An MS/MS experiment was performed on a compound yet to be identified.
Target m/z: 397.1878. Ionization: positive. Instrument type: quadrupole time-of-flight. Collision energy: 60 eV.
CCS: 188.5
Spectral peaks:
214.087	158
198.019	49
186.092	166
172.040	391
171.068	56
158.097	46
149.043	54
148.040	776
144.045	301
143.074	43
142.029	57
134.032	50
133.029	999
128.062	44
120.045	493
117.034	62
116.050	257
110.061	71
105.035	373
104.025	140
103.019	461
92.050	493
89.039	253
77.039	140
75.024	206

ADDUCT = [M+H]+
FRAGMENTS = 172.040 C10H6NO2+; 148.040 C8H6NO2+; 144.045 C9H6NO+; 133.029 C8H5O2+; 120.045 C7H6NO+; 105.035 C7H5O+; 103.019 C7H3O+; 92.050 C6H6N+
FORMULA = C21H24N4O4
RDBE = 12
GROUPS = amide, benzene ring, pyrrolidine
SMILES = CC(C)c1cc(C(=O)N2CC3CN(C(=O)c4cccc(C(N)=O)c4)CC3C2)on1
